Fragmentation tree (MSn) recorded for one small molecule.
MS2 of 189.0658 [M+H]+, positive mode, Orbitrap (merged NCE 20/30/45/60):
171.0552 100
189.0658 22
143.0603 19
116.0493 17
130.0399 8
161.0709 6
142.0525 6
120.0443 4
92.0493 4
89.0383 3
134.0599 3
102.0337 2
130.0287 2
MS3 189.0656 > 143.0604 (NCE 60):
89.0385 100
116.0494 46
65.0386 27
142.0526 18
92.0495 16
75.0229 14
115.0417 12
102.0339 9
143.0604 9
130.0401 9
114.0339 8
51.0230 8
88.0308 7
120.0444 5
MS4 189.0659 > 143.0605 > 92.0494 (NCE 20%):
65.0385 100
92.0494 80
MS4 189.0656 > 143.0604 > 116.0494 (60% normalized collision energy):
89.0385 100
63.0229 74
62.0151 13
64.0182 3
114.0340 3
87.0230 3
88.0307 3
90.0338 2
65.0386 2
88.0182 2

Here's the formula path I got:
C10H9N2O2+ -(CH2O2)-> C9H7N2+ -(C3HN)-> C6H6N+
C10H9N2O2+ -(CH2O2)-> C9H7N2+ -(CHN)-> C8H6N+
{"formula": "C10H8N2O2", "smiles": "O=C(O)c1ccccc1-c1ncc[nH]1", "name": "2-(1H-imidazol-2-yl)benzoic acid"}
